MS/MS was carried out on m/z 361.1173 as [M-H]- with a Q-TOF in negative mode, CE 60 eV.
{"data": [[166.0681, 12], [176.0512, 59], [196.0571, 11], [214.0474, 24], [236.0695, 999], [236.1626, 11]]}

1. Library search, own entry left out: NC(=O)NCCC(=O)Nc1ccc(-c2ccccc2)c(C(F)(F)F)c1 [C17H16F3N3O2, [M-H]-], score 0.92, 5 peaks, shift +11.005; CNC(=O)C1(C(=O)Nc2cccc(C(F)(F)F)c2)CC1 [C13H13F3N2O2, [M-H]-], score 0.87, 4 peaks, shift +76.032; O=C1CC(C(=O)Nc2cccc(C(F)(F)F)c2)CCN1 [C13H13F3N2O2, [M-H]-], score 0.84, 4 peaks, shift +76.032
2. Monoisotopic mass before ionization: 362.1242
3. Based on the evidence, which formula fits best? C19H17F3N2O2
4. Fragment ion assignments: 236.0695 C13H9F3N-
5. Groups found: amide; lactam; benzene ring; trifluoromethyl
6. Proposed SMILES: O=C1CCC(C(=O)Nc2ccc(-c3ccccc3)c(C(F)(F)F)c2)CN1
